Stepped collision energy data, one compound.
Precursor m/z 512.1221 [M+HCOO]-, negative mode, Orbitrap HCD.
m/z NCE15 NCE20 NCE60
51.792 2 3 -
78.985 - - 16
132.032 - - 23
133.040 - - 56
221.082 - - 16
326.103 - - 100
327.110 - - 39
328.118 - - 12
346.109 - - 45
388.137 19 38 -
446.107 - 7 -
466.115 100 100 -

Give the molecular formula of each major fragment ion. 466.115 C20H19F3N5O3S-. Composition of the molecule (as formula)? C20H20F3N5O3S. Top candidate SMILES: CN(c1cccc(CNc2nc(Nc3ccc(O)cc3)ncc2C(F)(F)F)c1)S(C)(=O)=O.
